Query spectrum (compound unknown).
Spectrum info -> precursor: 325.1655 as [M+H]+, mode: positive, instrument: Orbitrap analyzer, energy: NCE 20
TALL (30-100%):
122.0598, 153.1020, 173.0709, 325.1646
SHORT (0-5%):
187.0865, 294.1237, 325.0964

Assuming [M+H]+, subtracting the adduct gives 325.1655 - 1.0073 = 324.1582 Da for the neutral.
Note: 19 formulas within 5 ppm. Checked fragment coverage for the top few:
C18H20N4O2 -1.2 ppm, 100%
C9H22FN8O2P -1.6 ppm, 100%
C11H17FN10O +3.5 ppm, 98%
Parsimony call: C18H20N4O2 (-1.2 ppm, RDBE 11) beats C9H22FN8O2P, which covers the fragments equally but needs more heteroatom kinds.
Peak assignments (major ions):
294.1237 C17H16N3O2+, loss of methylamine (CH5N)
173.0709 C10H9N2O+, loss of C8H12N2O
153.1020 C8H13N2O+, loss of C10H8N2O
122.0598 C7H8NO+, loss of C11H13N3O
Which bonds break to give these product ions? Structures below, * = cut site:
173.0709 *C(=O)CCc1nc2ccccc2[nH]1
153.1020 *N(C)Cc1cccnc1OC
122.0598 *Cc1cccnc1OC
This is 3-(1H-1,3-BENZODIAZOL-2-YL)-N-[(2-METHOXYPYRIDIN-3-YL)METHYL]-N-METHYLPROPANAMIDE (C18H20N4O2): c1ccc(CN(C)C(=O)CCc2nc3ccccc3[nH]2)c(OC)n1
